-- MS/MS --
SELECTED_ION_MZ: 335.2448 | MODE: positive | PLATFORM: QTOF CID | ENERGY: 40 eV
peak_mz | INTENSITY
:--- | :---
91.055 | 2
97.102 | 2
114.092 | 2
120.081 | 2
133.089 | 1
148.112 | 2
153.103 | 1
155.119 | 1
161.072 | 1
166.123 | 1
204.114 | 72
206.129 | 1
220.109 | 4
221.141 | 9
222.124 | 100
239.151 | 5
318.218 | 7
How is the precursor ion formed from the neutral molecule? [M+H]+. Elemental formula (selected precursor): C18H31N4O2+. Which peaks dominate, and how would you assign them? 318.218 C18H28N3O2+; 239.151 C11H19N4O2+; 222.124 C11H16N3O2+; 221.141 C11H17N4O+; 220.109 C11H14N3O2+; 204.114 C11H14N3O+. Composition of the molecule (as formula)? C18H30N4O2. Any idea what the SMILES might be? C1CCCCCC1OCCN1CCCC(c2cc(C(N)=O)[nH]n2)C1.
